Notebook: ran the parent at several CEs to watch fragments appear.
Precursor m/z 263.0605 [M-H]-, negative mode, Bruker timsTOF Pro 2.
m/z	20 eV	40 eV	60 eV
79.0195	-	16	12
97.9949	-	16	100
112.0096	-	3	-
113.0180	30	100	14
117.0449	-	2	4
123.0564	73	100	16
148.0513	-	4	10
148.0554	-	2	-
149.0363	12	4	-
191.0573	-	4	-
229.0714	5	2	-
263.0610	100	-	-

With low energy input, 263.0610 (C11H11N4O2S-) is the prominent product ion; with high energy input, 97.9949 (C3H2N2S-) is.
List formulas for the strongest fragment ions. 149.0363 C7H5N2O2-; 123.0564 C6H7N2O-; 113.0180 C4H5N2S-; 97.9949 C3H2N2S-. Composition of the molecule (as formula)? C11H12N4O2S. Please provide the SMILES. Cc1csc(NC(=O)c2c(C)c(C)n[nH]c2=O)n1. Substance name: 5,6-dimethyl-N-(4-methyl-1,3-thiazol-2-yl)-3-oxo-2,3-dihydropyridazine-4-carboxamide.
